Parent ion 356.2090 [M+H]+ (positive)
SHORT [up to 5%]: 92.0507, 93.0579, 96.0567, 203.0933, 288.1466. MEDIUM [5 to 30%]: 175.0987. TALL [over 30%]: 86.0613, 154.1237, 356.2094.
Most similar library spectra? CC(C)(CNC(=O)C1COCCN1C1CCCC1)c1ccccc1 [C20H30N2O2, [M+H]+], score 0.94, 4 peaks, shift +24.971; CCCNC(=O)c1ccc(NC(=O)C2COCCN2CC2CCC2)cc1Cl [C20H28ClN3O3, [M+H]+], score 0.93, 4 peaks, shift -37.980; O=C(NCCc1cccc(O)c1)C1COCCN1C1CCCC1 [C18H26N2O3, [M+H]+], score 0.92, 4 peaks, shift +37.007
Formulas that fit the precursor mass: C16H26FN5O3 (-0.7 ppm), C19H25N5O2 (+2.5 ppm), C16H29N5O2S (-7.0 ppm), C12H30FN7S2 (+8.2 ppm), C12H30N5O5P (+9.2 ppm); 32 CHNOPSFCl formulas within 10 ppm
So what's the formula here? C19H25N5O2
Structure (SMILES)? O=C(Nc1ccn(Cc2ccncc2)n1)C1COCCN1C1CCCC1
Which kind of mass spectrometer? Bruker timsTOF Pro 2
Which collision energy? 20/40/60 eV combined
CCS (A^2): 177.2
